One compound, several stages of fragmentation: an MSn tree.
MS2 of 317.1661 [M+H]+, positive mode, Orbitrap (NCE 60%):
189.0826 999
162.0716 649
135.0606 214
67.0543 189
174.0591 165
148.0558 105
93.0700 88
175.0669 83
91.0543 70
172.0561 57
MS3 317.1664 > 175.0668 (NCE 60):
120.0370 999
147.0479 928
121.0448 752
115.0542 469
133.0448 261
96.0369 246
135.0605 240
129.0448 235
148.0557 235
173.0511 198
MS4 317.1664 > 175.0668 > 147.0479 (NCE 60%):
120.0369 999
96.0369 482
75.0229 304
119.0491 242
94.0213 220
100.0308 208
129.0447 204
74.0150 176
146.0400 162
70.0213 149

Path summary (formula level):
C18H22FN2O2+ -(C8H14O2)-> C10H8FN2+ -(CH2N)-> C9H6FN+
1. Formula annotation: C18H21FN2O2
2. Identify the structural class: Organoheterocyclic compounds > Isoindoles and derivatives > Isoindoles
3. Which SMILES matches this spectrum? OC1CCC(C(O)CC2c3c(F)cccc3-c3cncn32)CC1
